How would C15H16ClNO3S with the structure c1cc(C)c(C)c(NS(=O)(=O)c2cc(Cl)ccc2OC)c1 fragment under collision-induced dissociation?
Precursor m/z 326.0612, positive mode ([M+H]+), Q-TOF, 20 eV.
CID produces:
above 30% of base peak | 121.089
5-30% | 120.081 136.077 184.043
below 5% | 106.066 326.064
Ion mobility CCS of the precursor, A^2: 170.9
